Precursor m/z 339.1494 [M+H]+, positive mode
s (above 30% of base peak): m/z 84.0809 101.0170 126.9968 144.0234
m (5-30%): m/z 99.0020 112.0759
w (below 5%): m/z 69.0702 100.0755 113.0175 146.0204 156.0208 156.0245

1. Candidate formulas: C15H22N4O3S (+2.5 ppm), C13H19FN8S (-4.8 ppm), C11H22N4O8 (-4.9 ppm); 52 CHNOPSFCl formulas within 10 ppm
2. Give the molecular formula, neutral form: C15H22N4O3S
3. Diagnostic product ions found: 84.0809 = tetrahydropyridinium (piperidine type)
4. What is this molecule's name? N-(5-carbamoyl-1,3-thiazol-2-yl)-1-(2,2-dimethylpropanoyl)piperidine-3-carboxamide
5. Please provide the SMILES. CC(C)(C)C(=O)N1CCCC(C(=O)Nc2ncc(C(N)=O)s2)C1
6. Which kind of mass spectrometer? Bruker timsTOF Pro 2
7. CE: 60 eV
8. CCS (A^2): 178.2
